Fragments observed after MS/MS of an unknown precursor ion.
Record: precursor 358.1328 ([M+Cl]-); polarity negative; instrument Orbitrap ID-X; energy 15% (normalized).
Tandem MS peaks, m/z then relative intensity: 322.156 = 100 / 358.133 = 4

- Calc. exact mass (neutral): 323.1634
- Give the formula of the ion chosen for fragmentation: C19H21ClN3O2-
- Which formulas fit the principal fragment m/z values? 322.156 C19H20N3O2-
- Assignment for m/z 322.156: C19H20N3O2-
- Which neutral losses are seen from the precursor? ClH (hydrogen chloride) to 322.156
- Which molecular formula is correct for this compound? C19H21N3O2
- What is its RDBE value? 11
- What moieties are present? amide; benzene ring; pyridine; piperidine
- Write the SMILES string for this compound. Cc1ccc(C(=O)N2CCCC(C(=O)Nc3ccncc3)C2)cc1
- Any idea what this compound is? 1-(4-methylbenzoyl)-N-(pyridin-4-yl)piperidine-3-carboxamide
